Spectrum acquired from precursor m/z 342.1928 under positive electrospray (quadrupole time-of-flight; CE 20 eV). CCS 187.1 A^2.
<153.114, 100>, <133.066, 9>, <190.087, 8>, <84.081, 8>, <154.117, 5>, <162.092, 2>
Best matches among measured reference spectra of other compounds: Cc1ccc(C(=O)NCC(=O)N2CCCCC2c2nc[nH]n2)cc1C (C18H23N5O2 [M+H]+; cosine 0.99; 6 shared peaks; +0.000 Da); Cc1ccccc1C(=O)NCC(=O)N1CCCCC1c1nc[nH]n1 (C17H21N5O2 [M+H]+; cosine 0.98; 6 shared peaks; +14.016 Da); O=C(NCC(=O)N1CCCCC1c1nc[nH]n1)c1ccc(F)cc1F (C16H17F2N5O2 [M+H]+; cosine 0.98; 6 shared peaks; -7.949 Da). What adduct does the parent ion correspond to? [M+H]+. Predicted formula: C18H23N5O2. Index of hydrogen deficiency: 10. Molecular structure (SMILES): Cc1cc(C)cc(C(=O)NCC(=O)N2CCCCC2c2nc[nH]n2)c1.
